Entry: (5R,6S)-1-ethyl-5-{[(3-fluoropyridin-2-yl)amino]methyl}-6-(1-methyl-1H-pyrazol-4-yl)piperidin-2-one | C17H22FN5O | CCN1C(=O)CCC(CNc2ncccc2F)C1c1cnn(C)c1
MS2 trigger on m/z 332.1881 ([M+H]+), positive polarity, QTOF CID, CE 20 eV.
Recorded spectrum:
208.145 : 100 C11H18N3O+
220.145 : 31 C12H18N3O+
125.051 : 11 C6H6FN2+
133.076 : 6 C8H9N2+
332.189 : 5 C17H23FN5O+
163.087 : 3 C9H11N2O+
175.087 : 2 C10H11N2O+
Ion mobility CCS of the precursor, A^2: 177.4
